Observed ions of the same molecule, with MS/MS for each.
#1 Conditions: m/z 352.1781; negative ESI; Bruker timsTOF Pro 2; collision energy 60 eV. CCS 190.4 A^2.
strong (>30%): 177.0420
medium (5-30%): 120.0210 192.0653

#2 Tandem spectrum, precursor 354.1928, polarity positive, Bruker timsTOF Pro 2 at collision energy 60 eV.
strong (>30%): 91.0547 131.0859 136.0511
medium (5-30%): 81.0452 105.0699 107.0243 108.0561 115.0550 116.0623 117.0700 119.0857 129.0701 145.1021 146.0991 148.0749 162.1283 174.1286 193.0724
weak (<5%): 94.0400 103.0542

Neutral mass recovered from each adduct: 353.1854 from 352.1781 as [M-H]-, 353.1855 from 354.1928 as [M+H]+.
Candidate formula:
C19H23N5O2
Which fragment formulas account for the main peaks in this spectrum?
from the [M-H]- precursor, 192.0653 C8H8N4O2-, 177.0420 C7H5N4O2-
Top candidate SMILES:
Cn1c(=O)c2nc(CN3CCCc4ccccc4CC3)[nH]c2n(C)c1=O
